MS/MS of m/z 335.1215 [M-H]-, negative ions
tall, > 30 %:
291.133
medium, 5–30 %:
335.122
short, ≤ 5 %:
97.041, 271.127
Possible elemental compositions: C17H18F2N2O3 (+0.7 ppm), C13H25N2O4PS (+4.5 ppm), C17H21ClF4 (+5.9 ppm); 63 CHNOPSFCl formulas within 10 ppm. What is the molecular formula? C17H18F2N2O3. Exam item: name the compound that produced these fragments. 2-({4-[(2,6-difluorophenyl)methyl]piperidin-1-yl}methyl)-1,3-oxazole-4-carboxylic acid. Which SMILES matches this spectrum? O=C(O)c1coc(CN2CCC(Cc3c(F)cccc3F)CC2)n1. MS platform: Bruker timsTOF Pro 2. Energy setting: stepped 20/40/60 eV. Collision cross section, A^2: 176.6.
